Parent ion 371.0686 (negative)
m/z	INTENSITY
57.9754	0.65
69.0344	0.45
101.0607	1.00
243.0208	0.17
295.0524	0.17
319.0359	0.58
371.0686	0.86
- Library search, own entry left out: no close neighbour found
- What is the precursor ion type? [M-H]-
- Give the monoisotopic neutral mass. 372.0755
- Possible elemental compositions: C8H17ClF4N6O2S (+0.1 ppm), C16H15F3N2O3S (+0.9 ppm), C11H22Cl2F3N2O2P (+2.9 ppm), C21H12F4O2 (-3.9 ppm), C12H14F5N4O2P (-4.2 ppm); 84 CHNOPSFCl formulas within 5 ppm
- What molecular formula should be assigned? C16H15F3N2O3S
- Fragment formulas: 319.0359 C15H9F2N2O2S-, 243.0208 C10H6F3N2S-, 101.0607 C5H9O2-, 69.0344 C4H5O-
- Annotated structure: CCC(C(=O)Nc1nc(-c2c(F)cc(F)cc2F)c(C)s1)C(=O)OC
- MS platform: Orbitrap ID-X
- Energy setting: NCE 20%
